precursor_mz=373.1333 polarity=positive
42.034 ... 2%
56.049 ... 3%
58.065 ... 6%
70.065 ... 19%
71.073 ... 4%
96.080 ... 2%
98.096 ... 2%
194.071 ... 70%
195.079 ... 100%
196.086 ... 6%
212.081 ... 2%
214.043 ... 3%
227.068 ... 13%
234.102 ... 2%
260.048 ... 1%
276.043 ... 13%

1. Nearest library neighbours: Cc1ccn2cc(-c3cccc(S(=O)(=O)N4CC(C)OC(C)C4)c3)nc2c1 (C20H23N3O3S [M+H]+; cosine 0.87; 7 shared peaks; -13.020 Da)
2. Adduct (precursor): [M+H]+
3. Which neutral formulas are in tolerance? C12H19F3N4O6 (+1.0 ppm), C18H20N4O3S (+1.1 ppm), C14H25FO8S (+1.6 ppm); 52 CHNOPSFCl formulas within 5 ppm
4. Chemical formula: C18H20N4O3S
5. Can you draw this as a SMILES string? CC1CN(S(=O)(=O)c2cccc(-c3cn4cccnc4n3)c2)CC(C)O1
6. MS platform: Orbitrap ID-X
7. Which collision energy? 60% (normalized)
